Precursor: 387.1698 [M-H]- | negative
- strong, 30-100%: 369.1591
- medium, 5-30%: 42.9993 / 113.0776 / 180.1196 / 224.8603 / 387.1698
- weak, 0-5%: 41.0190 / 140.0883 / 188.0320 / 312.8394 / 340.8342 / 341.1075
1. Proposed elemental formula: C17H24BF3N2O4
2. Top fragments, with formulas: 369.1591 C17H21BF3N2O3-; 113.0776 C5H10BO2-
3. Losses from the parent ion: H2O (water) to 369.1591
4. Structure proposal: CC(C)CC(NC(=O)C(C)(C)NC(=O)c1ccccc1C(F)(F)F)B(O)O
5. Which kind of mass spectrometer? Orbitrap ID-X
6. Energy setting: NCE 15/20/60 merged
